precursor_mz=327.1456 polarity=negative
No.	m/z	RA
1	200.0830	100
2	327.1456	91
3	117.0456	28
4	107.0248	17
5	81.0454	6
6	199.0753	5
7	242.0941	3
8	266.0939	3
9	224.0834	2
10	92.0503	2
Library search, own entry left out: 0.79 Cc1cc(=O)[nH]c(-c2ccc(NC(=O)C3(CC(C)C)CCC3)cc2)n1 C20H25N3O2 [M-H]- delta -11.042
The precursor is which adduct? [M-H]-
Composition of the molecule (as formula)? C17H20N4O3
Best-matching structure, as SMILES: Cc1cc(=O)nc(-c2ccc(NC(=O)CC3COCCN3)cc2)[nH]1
Instrument: Orbitrap ID-X
Energy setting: stepped or merged NCE 20/45/60
